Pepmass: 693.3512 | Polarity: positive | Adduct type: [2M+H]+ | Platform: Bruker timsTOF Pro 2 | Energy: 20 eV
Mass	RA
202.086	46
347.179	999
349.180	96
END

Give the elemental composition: C19H26N2O2S
Total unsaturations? 8
Compound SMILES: CSC1CCCC1N(C)C(=O)c1ccc2c(c1)CCCN2C(C)=O
